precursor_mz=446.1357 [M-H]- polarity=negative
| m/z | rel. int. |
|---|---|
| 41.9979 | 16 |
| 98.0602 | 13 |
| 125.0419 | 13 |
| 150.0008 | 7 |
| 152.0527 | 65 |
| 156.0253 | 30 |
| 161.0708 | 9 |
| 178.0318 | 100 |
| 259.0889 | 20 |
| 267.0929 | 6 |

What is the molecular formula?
C22H23F2N3O3S
Major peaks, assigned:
41.9979 CNO-
What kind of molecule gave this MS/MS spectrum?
Benzenoids > Benzene and substituted derivatives > Benzoyl derivatives
Proposed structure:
N(C(=O)C1CCCN(C(=O)c2cc(F)cc(F)c2)C1)c1sc2c(c1C(N)=O)CCCC2
Common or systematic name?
N-(3-carbamoyl-4,5,6,7-tetrahydro-1-benzothiophen-2-yl)-1-(3,5-difluorobenzoyl)piperidine-3-carboxamide
Which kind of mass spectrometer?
Orbitrap ID-X
Collision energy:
NCE 45%
